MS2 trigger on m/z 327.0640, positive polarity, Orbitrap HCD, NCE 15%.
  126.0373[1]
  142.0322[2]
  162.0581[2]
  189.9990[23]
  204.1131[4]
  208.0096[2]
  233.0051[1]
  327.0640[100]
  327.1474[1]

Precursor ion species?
[M+H]+
Based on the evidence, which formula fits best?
C11H16F2N2O3S2
Which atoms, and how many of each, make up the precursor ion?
C11H17F2N2O3S2+
Detected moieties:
amide; sulfonamide; thiazole
SMILES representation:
Cc1ncsc1CCS(=O)(=O)NC(=O)C(C)C(C)(F)F
